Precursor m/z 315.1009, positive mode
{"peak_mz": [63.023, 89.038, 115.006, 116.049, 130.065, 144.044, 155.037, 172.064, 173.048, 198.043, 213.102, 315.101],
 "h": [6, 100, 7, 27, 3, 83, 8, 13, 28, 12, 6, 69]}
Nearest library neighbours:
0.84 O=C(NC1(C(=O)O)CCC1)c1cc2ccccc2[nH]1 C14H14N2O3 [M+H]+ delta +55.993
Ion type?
[M+H]+
Candidate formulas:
C8H17Cl2FN8 (-0.3 ppm), C16H15ClN4O (+0.6 ppm), C12H24FO2PS2 (-1.0 ppm), C15H15N4O2P (+1.1 ppm), C13H24ClFOS2 (-1.6 ppm); 29 CHNOPSFCl formulas within 5 ppm
Elemental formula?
C16H15ClN4O
Peak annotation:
172.064 C7H11ClN3+, 144.044 C9H6NO+, 116.049 C8H6N+
Groups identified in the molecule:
amide, benzene ring, indole, pyrazole, aryl chloride
Propose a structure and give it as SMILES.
O=C(c1cc2ccccc2[nH]1)N1CC(Cn2cc(Cl)cn2)C1
Instrument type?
Orbitrap ID-X, MSn scans merged into one pseudo-MS2
Which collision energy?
stepped or merged NCE 20/30/40/45/60
